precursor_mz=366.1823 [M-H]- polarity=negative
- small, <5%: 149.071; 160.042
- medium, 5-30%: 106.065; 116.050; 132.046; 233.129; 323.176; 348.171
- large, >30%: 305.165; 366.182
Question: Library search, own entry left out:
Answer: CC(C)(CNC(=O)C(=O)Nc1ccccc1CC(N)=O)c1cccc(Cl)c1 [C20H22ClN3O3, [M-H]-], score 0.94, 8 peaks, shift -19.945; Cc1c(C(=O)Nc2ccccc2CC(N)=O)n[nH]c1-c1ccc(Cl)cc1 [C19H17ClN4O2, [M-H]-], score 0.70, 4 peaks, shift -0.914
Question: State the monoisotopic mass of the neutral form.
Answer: 367.1896
Question: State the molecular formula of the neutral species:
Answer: C21H25N3O3
Question: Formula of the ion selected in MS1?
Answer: C21H24N3O3-
Question: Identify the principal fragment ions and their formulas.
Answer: 348.171 C21H22N3O2-; 323.176 C20H23N2O2-; 305.165 C20H21N2O-; 132.046 C8H6NO-; 106.065 C7H8N-
Question: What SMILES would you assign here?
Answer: Cc1cccc(C(C)(C)CNC(=O)C(=O)Nc2ccccc2CC(N)=O)c1
Question: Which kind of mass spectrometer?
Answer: Bruker timsTOF Pro 2
Question: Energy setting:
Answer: stepped 20/40/60 eV
Question: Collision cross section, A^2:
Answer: 209.4
